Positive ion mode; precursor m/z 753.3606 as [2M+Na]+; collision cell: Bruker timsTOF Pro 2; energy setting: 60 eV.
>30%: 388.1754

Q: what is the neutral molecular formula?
C20H23N5O2
Which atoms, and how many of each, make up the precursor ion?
C40H46N10NaO4+
Fragment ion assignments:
388.1754 C20H23N5NaO2+
